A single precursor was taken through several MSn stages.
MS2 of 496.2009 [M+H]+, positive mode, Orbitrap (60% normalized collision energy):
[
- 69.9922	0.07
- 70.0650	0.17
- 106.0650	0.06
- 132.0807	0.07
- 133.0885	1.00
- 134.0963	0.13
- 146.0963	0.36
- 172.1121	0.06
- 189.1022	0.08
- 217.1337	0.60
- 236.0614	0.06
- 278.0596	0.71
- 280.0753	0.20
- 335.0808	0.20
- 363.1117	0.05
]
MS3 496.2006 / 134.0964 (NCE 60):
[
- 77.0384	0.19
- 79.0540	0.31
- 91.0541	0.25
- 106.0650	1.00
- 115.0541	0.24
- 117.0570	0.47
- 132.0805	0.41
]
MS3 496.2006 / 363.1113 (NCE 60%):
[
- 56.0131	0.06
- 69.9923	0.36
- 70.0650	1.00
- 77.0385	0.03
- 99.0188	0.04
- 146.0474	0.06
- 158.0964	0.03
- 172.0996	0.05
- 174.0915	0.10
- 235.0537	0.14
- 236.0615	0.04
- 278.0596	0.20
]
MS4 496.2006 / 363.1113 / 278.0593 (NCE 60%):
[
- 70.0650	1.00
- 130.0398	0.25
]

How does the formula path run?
C25H30N5O4S+, minus C16H18N4O4S gives C9H12N+
C25H30N5O4S+, minus C9H11N gives C16H19N4O4S+, minus C4H7NO gives C12H12N3O3S+
Q: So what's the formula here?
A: C25H29N5O4S
Q: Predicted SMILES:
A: O=C(NCCCN1CCCc2ccccc21)c1nnc(-c2ccc(S(=O)(=O)N3CCCC3)cc2)o1
